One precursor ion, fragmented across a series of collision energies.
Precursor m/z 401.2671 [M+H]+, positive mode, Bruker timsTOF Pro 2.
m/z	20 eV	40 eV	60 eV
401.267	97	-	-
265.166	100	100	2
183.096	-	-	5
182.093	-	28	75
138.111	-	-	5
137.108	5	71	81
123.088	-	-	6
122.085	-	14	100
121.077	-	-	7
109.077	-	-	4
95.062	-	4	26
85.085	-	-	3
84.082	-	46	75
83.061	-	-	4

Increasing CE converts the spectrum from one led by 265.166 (C13H21N4O2+) to one led by 122.085 (C7H10N2+).
FRAGMENTS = 265.166 C13H21N4O2+, 182.093 C8H12N3O2+, 137.108 C8H13N2+, 122.085 C7H10N2+, 95.062 C5H7N2+, 84.082 C5H10N+
FORMULA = C21H32N6O2
SMILES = CC(C)(C)c1n[nH]cc1CN1CCCC(n2ncc(N3CCOCC3)cc2=O)C1
